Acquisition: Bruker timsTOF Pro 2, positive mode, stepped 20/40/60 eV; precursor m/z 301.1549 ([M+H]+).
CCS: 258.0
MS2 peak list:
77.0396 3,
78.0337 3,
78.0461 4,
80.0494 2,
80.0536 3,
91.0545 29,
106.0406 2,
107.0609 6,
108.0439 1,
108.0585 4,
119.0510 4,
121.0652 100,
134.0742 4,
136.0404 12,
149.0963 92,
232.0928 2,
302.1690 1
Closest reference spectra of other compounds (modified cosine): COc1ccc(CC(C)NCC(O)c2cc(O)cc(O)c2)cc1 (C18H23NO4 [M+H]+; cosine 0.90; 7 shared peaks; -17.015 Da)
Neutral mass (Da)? 300.1474
Candidate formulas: C17H20N2O3 (+0.8 ppm), C9H24N4O5S (+2.9 ppm), C13H24F3O2P (+3.4 ppm), C12H21ClN6O (+3.6 ppm), C11H22F2N2O5 (-6.8 ppm); 33 CHNOPSFCl formulas within 10 ppm
Give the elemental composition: C17H20N2O3
Peak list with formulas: 149.0963 C10H13O+, 136.0404 C7H6NO2+, 134.0742 C9H10O+, 121.0652 C8H9O+, 119.0510 C8H7O+, 107.0609 C6H7N2+, 91.0545 C7H7+, 78.0461 C6H6+
Canonical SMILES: CCC(NC(=O)Cn1ccccc1=O)c1ccc(OC)cc1
